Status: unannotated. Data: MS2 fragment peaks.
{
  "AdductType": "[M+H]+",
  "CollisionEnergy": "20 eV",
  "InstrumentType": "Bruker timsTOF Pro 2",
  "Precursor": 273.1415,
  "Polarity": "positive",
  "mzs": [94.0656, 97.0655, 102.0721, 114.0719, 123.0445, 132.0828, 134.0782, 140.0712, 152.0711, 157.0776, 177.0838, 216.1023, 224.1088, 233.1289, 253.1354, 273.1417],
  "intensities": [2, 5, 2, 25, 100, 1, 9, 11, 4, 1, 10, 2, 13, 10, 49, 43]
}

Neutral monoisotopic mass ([M+H]+): 273.1415 - 1.0073 = 272.1342 Da
Tolerance 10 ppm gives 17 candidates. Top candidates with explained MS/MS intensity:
C14H22FO2P +0.3 ppm, 67%
C8H16N8O3 -1.1 ppm, 50%
C13H18F2N2O2 +2.2 ppm, 95%
No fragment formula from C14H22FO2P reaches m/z 114.0719, yet C13H18F2N2O2 explains it as C6H9FN+.
With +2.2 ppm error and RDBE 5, C13H18F2N2O2 fits the fragments better than the alternatives.
Interpretation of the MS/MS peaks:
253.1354 C13H18FN2O2+, loss of hydrogen fluoride (FH)
233.1289 C13H17N2O2+, loss of F2H2
224.1088 C12H15FNO2+, loss of CH4FN
177.0838 C7H11F2N2O+, loss of C6H8O
140.0712 C7H10NO2+, loss of C6H9F2N
134.0782 C6H10F2N+, loss of C7H9NO2
123.0445 C7H7O2+, loss of C6H12F2N2
114.0719 C6H9FN+, loss of C7H10FNO2
97.0655 C6H9O+, loss of C7H10F2N2O
Substructure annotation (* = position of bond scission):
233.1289 *C1(*)CNCCC1CNC(=O)c1oc(C)cc1C
177.0838 *C(=O)NCC1CCNCC1(F)F
140.0712 *NC(=O)c1oc(C)cc1C
134.0782 *CC1CCNCC1(F)F
It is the C13H18F2N2O2 compound drawn as Cc1cc(C)c(C(=O)NCC2CCNCC2(F)F)o1.
